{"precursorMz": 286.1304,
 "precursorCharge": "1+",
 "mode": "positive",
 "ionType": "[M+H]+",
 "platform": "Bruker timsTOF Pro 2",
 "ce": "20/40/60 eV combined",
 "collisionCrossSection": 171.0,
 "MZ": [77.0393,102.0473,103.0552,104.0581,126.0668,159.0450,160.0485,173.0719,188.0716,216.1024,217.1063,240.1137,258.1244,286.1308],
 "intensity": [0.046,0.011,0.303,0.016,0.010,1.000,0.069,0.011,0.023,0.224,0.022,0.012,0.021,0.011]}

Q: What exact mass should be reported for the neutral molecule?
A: 285.1226
Q: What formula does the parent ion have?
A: C14H16N5O2+
Q: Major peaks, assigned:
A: 216.1024 C13H14NO2+; 159.0450 C10H7O2+; 103.0552 C8H7+; 77.0393 C6H5+
Q: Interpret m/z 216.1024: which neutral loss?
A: CH2N4
Q: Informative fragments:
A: 77.0393 = phenyl
Q: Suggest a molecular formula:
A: C14H15N5O2
Q: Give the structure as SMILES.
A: Cc1cccc2cc(C(=O)NCCCc3nn[nH]n3)oc12
Q: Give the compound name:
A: 7-methyl-N-[3-(2H-1,2,3,4-tetrazol-5-yl)propyl]-1-benzofuran-2-carboxamide
